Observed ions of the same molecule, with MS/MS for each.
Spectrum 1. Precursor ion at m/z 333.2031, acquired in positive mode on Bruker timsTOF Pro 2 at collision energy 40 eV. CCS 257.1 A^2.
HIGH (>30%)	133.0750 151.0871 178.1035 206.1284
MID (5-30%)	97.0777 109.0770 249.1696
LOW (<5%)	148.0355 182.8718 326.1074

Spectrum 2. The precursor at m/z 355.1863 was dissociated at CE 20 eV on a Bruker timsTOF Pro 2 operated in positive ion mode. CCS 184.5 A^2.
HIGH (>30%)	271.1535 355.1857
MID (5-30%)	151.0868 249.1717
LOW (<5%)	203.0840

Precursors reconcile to 332.1958 from 333.2031 as [M+H]+, 332.1971 from 355.1863 as [M+Na]+.
Best-fit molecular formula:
C16H24N6O2
Give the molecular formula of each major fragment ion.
from the [M+H]+ precursor, 249.1696 C13H21N4O+; 206.1284 C11H16N3O+; 151.0871 C8H11N2O+; 133.0750 C8H9N2+; 109.0770 C6H9N2+
Tentative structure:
O=C(c1cn(C)nc1C(C)C)N1CCN(C)C(c2nc(C)no2)C1
